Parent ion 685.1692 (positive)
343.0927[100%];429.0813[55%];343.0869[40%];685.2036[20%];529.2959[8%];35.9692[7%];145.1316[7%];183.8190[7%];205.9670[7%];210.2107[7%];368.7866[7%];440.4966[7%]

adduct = [2M+H]+
formula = C13H18N4O3S2
groups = methoxy; sulfonamide; thiophene
smiles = COCc1nc2n(n1)CCCC2NS(=O)(=O)c1ccc(C)s1
name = N-[2-(methoxymethyl)-5H,6H,7H,8H-[1,2,4]triazolo[1,5-a]pyridin-8-yl]-5-methylthiophene-2-sulfonamide
instrument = Bruker timsTOF Pro 2
collision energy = 20 eV
ccs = 238.7
